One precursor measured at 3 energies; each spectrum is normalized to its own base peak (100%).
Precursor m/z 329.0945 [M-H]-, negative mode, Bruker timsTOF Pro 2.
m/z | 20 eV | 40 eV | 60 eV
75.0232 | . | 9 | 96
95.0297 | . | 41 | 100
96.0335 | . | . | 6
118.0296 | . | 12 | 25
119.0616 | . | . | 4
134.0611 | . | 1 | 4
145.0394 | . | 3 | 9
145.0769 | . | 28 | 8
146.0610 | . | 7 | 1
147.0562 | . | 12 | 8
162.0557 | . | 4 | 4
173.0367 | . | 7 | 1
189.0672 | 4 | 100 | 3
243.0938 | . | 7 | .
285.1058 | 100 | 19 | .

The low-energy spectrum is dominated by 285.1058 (C16H14FN2O2-), the high-energy spectrum by 95.0297 (C6H4F-).
FRAGMENTS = 285.1058 C16H14FN2O2-, 189.0672 C10H9N2O2-, 147.0562 C8H7N2O-, 145.0769 C9H9N2-, 118.0296 C7H4NO-, 95.0297 C6H4F-, 75.0232 C6H3-
FORMULA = C17H15FN2O4
SMILES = O=C(O)CC(=O)NCc1cccc(NC(=O)c2cccc(F)c2)c1
NAME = 2-({[3-(3-fluorobenzamido)phenyl]methyl}carbamoyl)acetic acid
